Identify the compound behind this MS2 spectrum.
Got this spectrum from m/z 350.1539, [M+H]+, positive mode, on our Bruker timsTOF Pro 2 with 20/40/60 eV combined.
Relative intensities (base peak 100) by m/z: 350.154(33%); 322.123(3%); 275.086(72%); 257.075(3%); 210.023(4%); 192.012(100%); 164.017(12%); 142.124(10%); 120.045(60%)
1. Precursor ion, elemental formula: C17H24N3O3S+
2. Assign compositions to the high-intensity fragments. 275.086 C14H15N2O2S+; 257.075 C14H13N2OS+; 192.012 C9H6NO2S+; 164.017 C8H6NOS+; 142.124 C8H16NO+; 120.045 C7H6NO+
3. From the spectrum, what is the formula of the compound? C17H23N3O3S
4. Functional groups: amide, alcohol, tertiary amine, pyrrolidine, furan, thiazole
5. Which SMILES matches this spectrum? N1(C(=O)c2csc(-c3ccc(C)o3)n2)CCC(N(C)CCO)C1C
